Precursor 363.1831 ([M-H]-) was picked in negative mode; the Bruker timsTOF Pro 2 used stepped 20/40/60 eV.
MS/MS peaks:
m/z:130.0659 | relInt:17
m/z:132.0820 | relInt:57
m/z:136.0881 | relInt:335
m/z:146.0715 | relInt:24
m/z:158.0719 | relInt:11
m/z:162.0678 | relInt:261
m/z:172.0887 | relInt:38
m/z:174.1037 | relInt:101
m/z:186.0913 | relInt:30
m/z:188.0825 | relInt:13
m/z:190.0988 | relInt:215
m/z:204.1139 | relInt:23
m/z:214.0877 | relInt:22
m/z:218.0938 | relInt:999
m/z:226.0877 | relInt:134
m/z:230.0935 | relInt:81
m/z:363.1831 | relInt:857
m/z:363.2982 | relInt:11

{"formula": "C21H24N4O2", "smiles": "Cc1c(C2CC2)n[nH]c1NC(=O)C1CC(=O)N(c2ccc3c(c2)CCC3)C1"}
